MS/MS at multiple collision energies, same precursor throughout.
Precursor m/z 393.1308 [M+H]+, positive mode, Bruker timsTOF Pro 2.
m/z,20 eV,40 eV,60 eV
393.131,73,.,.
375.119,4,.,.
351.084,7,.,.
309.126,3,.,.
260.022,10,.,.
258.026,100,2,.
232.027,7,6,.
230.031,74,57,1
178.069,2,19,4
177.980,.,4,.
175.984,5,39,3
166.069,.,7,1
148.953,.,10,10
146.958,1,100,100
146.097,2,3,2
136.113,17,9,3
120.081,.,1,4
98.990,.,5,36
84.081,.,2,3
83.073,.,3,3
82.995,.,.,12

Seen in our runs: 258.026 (C10H12NO3S2+) tops the low-energy scan, 146.958 (C4H3O2S2+) tops the high-energy scan.
Determine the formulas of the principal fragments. 258.026 C10H12NO3S2+, 230.031 C9H12NO2S2+, 175.984 C5H6NO2S2+, 146.958 C4H3O2S2+, 136.113 C9H14N+, 82.995 C4H3S+
Determine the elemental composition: C19H24N2O3S2
Name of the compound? N-[2-(propan-2-yl)phenyl]-1-(thiophene-2-sulfonyl)piperidine-3-carboxamide
SMILES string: CC(C)c1ccccc1NC(=O)C1CCCN(S(=O)(=O)c2cccs2)C1
